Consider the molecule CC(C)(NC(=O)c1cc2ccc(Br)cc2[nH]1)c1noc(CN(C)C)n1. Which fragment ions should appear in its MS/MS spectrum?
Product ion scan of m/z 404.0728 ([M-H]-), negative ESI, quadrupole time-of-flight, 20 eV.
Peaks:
S [over 30%]: [126.0673 [C5H8N3O-] / 404.0722 [C17H19BrN5O2-]]
M [5 to 30%]: [276.9983 [C12H10BrN2O-] / 301.0092 [C13H10BrN4-]]
W [up to 5%]: [291.0144 / 319.0200 [C13H12BrN4O-] / 386.0634 [C17H17BrN5O-]]
Ion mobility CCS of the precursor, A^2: 192.7
